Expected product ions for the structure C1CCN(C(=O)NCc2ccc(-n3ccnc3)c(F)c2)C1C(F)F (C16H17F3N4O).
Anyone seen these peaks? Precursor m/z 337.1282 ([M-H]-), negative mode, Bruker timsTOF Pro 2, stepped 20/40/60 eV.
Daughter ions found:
100.057 42 C5H7FN-
135.057 46 C7H7N2O-
141.046 121 C9H5N2-
161.052 272 C9H6FN2-
188.063 93 C10H7FN3-
215.050 53
216.058 999 C11H7FN3O-
269.123 23
297.116 183 C16H14FN4O-
317.122 110 C16H15F2N4O-
337.129 24 C16H16F3N4O-
Collision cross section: 191.5
